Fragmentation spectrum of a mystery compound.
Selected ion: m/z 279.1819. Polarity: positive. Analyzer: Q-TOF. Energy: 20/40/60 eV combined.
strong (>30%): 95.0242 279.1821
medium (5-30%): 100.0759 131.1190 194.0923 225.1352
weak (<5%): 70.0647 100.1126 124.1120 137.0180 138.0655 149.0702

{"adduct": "[M+H]+", "neutral_mass": "278.1743", "precursor_ion": "C14H23N4O2+", "fragments": "225.1352 C10H17N4O2+; 194.0923 C9H12N3O2+; 131.1190 C6H15N2O+; 100.0759 C5H10NO+; 95.0242 C4H3N2O+", "diagnostic_ions": "100.0759 = methylene-morpholinium", "formula": "C14H22N4O2", "rdbe": "6", "groups": "amide; tertiary amine; morpholine; pyrazole", "smiles": "CN(CC1CC1)CC1CN(C(=O)c2cn[nH]c2)CCO1", "name": "(cyclopropylmethyl)(methyl){[4-(1H-pyrazole-4-carbonyl)morpholin-2-yl]methyl}amine"}
